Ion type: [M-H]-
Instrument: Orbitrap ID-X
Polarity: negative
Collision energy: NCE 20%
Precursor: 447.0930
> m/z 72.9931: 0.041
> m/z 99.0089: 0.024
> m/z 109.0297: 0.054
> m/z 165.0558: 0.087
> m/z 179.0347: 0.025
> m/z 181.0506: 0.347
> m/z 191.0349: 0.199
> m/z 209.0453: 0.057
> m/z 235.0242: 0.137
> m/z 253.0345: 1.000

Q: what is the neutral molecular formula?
C21H20O11
Natural-product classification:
Shikimates and Phenylpropanoids / Phenylpropanoids (C6-C3)
Identify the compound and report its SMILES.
COc1ccc(C=CC(=O)OC(C(=O)O)C(O)(Cc2ccc(O)c(O)c2)C(=O)O)cc1O
Chemical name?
Cimicifugic acid B
